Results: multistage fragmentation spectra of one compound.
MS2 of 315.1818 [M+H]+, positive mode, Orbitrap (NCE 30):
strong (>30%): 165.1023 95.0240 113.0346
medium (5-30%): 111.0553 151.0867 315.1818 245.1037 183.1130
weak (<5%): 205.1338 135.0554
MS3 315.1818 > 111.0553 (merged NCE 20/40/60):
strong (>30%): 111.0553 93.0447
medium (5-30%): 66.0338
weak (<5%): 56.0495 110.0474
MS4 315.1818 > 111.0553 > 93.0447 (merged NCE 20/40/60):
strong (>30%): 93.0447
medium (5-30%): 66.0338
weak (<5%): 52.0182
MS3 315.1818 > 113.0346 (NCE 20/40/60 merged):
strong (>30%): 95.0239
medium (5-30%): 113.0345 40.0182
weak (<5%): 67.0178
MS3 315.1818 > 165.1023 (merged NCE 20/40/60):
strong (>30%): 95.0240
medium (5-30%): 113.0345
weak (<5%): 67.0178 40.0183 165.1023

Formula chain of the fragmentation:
C17H23N4O2+ -(C8H10N2O)-> C9H13N2O+
Question: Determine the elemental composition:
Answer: C17H22N4O2
Question: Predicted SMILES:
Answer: CCC(CC)n1nccc1C(=O)N1CC(C)Oc2ncccc21
